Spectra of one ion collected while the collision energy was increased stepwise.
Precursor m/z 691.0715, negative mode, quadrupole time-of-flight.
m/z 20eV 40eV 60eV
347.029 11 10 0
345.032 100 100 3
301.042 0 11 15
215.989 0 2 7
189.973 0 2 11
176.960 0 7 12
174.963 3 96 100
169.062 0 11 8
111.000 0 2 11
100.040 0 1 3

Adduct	[2M-H]-
Formula	C13H15ClN2O5S
Name	1-[2-(4-chlorobenzenesulfonamido)propanamido]cyclopropane-1-carboxylic acid
Smiles	C1CC1(NC(=O)C(C)NS(=O)(=O)c1ccc(Cl)cc1)C(=O)O
